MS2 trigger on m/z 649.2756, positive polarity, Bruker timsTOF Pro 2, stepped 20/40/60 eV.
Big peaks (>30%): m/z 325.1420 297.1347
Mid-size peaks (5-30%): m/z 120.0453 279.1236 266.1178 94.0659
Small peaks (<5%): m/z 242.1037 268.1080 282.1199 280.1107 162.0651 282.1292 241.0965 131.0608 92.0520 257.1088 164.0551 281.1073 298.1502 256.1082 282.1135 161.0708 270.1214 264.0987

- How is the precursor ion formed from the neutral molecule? [2M+H]+
- What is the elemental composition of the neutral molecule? C16H16N6O2
- Assign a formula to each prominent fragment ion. 325.1420 C16H17N6O2+; 120.0453 C7H6NO+; 94.0659 C6H8N+
- Elucidated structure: COc1ccc(NC(=O)c2ccc(C)nc2)cc1-n1nnnc1C
